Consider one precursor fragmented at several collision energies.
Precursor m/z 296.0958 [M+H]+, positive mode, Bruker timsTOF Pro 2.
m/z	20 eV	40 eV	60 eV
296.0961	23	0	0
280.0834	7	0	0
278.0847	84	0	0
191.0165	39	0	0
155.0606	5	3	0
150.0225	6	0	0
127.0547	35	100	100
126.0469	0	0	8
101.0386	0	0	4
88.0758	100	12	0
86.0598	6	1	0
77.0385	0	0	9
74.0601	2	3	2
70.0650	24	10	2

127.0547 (C10H7+) becomes the base peak at high energy, while 88.0758 (C4H10NO+) holds that role at low energy.
1. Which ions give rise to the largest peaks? 278.0847 C14H16NO3S+; 191.0165 C10H7O2S+; 127.0547 C10H7+; 88.0758 C4H10NO+; 70.0650 C4H8N+
2. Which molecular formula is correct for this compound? C14H17NO4S
3. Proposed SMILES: O=S(=O)(c1ccc2ccccc2c1)N(CCO)CCO
4. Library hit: N,N-bis(2-hydroxyethyl)naphthalene-2-sulfonamide
